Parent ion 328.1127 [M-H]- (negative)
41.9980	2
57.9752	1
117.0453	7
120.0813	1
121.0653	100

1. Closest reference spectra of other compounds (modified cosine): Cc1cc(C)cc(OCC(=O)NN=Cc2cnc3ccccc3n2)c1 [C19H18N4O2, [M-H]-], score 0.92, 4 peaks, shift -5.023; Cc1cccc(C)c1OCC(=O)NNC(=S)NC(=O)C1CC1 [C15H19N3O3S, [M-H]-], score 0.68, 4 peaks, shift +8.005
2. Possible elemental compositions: C15H13F2N7 (-0.2 ppm), C17H19N3O2S (+0.5 ppm), C25H15N (-1.4 ppm), C16H21ClFNO3 (+1.8 ppm), C11H25Cl2N5S (-2.4 ppm); 26 CHNOPSFCl formulas within 5 ppm
3. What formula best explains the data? C17H19N3O2S
4. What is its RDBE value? 10
5. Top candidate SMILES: Cc1ccc(C)c(OCC(=O)NNC(=S)Nc2ccccc2)c1
6. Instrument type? Orbitrap ID-X
7. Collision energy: NCE 60%
